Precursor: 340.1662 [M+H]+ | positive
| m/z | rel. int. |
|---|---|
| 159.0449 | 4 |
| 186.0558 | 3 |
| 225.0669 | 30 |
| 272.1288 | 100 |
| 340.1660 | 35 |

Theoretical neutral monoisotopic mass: 339.1583
Which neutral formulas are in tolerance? C19H21N3O3 (+1.9 ppm), C9H19F6N7 (-5.0 ppm), C10H26N7O2PS (-5.0 ppm); 44 CHNOPSFCl formulas within 10 ppm
Identify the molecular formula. C19H21N3O3
Formula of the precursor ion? C19H22N3O3+
Which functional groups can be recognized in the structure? amide, benzene ring, furan, pyrazole
Annotated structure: CCOC1(C)CN(C(=O)c2oc3ccccc3c2Cn2cccn2)C1
MS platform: Bruker timsTOF Pro 2
Energy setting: 20 eV
CCS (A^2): 183.5
